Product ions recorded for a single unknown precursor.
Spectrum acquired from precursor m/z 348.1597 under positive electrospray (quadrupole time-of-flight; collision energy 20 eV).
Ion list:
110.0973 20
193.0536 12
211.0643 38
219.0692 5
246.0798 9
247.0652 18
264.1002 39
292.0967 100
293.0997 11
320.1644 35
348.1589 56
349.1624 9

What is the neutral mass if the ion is [M+H]+? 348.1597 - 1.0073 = 347.1524 Da.
Taking C17H22ClN5O from the 59 candidates at 10 ppm (+3.3 ppm error, RDBE 9).
Fragment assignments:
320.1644 C16H23ClN5+, loss of carbon monoxide (CO)
292.0967 C13H15ClN5O+, loss of butene (C4H8)
264.1002 C12H15ClN5+, loss of C5H8O
211.0643 C10H12ClN2O+, loss of C7H11N3
193.0536 C10H10ClN2+, loss of C7H13N3O
Identified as 4-[(1-tert-butyl-1H-1,2,3-triazol-4-yl)methyl]-3-(2-chlorophenyl)piperazin-2-one (C17H22ClN5O); SMILES: CC(C)(C)n1cc(CN2CCNC(=O)C2c2ccccc2Cl)nn1
